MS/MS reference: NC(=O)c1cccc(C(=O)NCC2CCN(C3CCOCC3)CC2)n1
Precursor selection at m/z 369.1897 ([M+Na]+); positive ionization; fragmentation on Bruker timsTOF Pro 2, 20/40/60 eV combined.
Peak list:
HIGH: 96.082 [C6H10N+], 158.071 [C9H8N3+], 241.145 [C14H17N4+]
MID: 131.060 [C8H7N2+], 158.077
CCS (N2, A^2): 193.6
